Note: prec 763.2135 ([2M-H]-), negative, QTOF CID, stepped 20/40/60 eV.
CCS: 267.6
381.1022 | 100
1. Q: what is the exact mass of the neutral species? 382.1100
2. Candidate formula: C19H18N4O3S
